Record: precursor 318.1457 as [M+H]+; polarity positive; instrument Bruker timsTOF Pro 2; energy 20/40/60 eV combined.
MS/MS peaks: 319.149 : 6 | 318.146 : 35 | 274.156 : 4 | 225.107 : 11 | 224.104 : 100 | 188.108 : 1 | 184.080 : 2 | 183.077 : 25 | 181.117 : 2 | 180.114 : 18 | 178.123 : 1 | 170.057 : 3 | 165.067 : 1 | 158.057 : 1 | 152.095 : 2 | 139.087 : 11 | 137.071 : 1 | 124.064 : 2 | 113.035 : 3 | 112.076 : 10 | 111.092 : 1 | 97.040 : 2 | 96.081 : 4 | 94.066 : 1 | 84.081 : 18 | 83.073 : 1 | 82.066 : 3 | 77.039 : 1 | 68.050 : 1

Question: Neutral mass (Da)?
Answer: 317.1376
Question: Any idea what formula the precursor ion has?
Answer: C16H20N3O4+
Question: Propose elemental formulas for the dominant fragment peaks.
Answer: 274.156 C15H20N3O2+, 224.104 C10H14N3O3+, 183.077 C8H11N2O3+, 180.114 C9H14N3O+, 113.035 C4H5N2O2+, 112.076 C6H10NO+, 96.081 C6H10N+, 84.081 C5H10N+
Question: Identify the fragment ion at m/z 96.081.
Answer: C6H10N+
Question: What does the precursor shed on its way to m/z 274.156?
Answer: CO2
Question: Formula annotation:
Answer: C16H19N3O4
Question: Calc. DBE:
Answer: 9
Question: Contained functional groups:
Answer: amide, benzene ring, pyrrolidine
Question: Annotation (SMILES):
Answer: Cc1nn(CC(=O)N2CCCC2COc2ccccc2)c(=O)o1
